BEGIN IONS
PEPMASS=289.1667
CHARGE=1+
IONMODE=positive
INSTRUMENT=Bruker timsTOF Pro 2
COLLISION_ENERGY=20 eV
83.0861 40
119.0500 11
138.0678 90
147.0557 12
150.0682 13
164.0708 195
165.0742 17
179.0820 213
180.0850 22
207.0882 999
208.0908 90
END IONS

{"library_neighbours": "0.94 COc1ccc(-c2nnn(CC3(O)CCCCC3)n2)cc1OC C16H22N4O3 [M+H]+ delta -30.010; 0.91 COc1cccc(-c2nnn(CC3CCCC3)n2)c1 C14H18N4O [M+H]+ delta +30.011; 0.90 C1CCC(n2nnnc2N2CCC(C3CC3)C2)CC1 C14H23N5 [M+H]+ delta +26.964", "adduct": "[M+H]+", "formula": "C15H20N4O2", "fragments": "207.0882 C9H11N4O2+; 83.0861 C6H11+", "groups": "methoxy; benzene ring", "smiles": "C1CCC1(C)Cn1nnc(-c2ccc(OC)c(OC)c2)n1"}
